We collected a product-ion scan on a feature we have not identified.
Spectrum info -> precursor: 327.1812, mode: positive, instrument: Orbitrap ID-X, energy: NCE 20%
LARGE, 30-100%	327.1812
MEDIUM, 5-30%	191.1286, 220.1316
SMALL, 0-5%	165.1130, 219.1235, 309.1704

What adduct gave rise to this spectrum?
[M+H]+
Ion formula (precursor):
C18H23N4O2+
For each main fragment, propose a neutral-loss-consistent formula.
220.1316 C11H16N4O+, 191.1286 C10H15N4+, 165.1130 C8H13N4+
What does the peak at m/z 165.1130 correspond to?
C8H13N4+
Anyone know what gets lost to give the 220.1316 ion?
C7H7O
Chemical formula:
C18H22N4O2
Structure, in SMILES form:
C1CCCN1c1cc(NC(=O)C(C)Oc2cccc(C)c2)ncn1
